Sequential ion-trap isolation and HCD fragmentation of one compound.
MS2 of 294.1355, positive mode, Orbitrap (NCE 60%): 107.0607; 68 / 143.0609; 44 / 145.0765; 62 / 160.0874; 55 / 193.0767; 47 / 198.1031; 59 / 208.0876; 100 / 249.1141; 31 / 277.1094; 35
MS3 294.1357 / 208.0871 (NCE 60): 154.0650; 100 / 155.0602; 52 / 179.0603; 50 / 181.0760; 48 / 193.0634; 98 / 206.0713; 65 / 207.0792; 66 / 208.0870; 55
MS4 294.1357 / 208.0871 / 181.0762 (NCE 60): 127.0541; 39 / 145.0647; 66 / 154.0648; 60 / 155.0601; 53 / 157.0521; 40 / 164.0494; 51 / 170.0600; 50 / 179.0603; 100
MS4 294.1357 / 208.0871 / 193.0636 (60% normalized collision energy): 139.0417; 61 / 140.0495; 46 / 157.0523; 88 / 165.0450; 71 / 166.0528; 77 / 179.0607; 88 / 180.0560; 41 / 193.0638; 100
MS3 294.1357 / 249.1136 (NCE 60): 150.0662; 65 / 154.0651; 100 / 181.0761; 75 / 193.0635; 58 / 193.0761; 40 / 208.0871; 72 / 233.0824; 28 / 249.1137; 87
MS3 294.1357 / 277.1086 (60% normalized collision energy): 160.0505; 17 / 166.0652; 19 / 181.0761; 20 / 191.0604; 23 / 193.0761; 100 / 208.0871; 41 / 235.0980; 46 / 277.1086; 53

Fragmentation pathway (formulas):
C16H16N5O+, minus CH3NO gives C15H13N4+
C16H16N5O+, minus H3N gives C16H13N4O+
adduct	[M+H]+
formula	C16H15N5O
smiles	Cc1ccc2ncnc(N3Cc4nc(C)[nH]c(=O)c4C3)c2c1
